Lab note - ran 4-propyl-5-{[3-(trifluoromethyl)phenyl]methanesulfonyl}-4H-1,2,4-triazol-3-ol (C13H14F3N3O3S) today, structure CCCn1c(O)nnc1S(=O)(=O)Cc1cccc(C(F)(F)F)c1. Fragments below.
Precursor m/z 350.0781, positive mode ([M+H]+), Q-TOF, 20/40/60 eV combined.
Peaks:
m/z 159.0421:100 "C8H6F3+",224.0633:29,244.0701:23,109.0451:18 "C7H6F+",286.1166:16,350.0788:15 "C13H15F3N3O3S+",330.0723:9 "C13H14F2N3O3S+",266.1107:7,308.0305:4,288.0255:3 "C10H8F2N3O3S+",140.0438:3,139.0354:2 "C8H5F2+",141.0496:2,119.0295:2 "C8H4F+",184.0519:2.
CCS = 165.7
